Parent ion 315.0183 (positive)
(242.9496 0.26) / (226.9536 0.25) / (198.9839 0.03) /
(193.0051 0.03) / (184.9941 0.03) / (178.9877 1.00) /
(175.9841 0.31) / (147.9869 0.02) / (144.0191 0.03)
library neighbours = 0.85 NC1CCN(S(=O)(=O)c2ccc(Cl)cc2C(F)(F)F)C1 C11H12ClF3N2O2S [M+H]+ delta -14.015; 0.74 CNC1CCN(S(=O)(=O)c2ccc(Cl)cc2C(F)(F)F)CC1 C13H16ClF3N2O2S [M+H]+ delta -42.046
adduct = [M+H]+
neutral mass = 314.0104
candidate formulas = C9H11FO9S (+0.8 ppm), C10H10ClF3N2O2S (+2.1 ppm), C9H13F2N2O2PS2 (-4.4 ppm), C19H7O3P (-7.2 ppm); 91 CHNOPSFCl formulas within 10 ppm
formula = C10H10ClF3N2O2S
smiles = FC(F)(F)c1cc(Cl)ccc1S(=O)(=O)NC1CNC1
instrument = Bruker timsTOF Pro 2
collision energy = 40 eV
ccs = 163.3
